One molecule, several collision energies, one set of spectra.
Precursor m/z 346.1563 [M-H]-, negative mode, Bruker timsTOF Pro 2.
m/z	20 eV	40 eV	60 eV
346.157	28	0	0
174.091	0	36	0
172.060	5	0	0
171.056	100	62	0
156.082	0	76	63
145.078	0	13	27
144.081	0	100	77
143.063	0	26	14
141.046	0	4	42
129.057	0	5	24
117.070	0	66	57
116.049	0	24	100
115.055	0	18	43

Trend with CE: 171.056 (C10H7N2O-) dominant early, 116.049 (C8H6N-) dominant late.
Formula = C21H21N3O2
Smiles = O=C(NCc1cccc2cc[nH]c12)N1CCC2(C1)OCc1ccccc12
Name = N-[(1H-indol-7-yl)methyl]-3H-spiro[2-benzofuran-1,3'-pyrrolidine]-1'-carboxamide
